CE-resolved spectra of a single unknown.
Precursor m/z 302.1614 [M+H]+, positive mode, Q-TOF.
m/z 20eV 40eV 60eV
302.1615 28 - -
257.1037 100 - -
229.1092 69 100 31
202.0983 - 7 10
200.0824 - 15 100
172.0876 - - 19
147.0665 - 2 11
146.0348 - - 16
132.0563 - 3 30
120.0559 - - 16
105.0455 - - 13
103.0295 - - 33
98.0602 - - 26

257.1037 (C13H13N4O2+) is most intense at low collision energy but is overtaken by 200.0824 (C11H10N3O+) at high collision energy.
- Molecular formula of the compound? C15H19N5O2
- SMILES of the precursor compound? CCNC(=O)CNc1ccc(-c2nc(C)c(C)c(=O)[nH]2)cn1
